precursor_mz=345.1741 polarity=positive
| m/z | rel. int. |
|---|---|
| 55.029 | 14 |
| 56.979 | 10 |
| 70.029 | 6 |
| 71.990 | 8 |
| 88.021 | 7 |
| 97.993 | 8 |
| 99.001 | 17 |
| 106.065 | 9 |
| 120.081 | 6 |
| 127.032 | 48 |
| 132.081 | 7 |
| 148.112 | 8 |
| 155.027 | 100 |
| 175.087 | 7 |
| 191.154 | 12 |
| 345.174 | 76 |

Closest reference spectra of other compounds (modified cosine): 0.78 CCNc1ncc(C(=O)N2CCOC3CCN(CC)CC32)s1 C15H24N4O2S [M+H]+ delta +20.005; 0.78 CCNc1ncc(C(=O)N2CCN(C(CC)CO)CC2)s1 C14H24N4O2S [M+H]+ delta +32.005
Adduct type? [M+H]+
Possible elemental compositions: C10H20N10O4 (-0.2 ppm), C18H24N4OS (-0.8 ppm), C11H21FN10S (+3.7 ppm); 26 CHNOPSFCl formulas within 5 ppm
Elemental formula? C18H24N4OS
Which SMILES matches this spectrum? CCNc1ncc(C(=O)N2CCN(c3ccccc3)CC2CC)s1
Which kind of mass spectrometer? Orbitrap ID-X, MSn scans merged into one pseudo-MS2
CE: NCE 15/20/30/40/60 merged
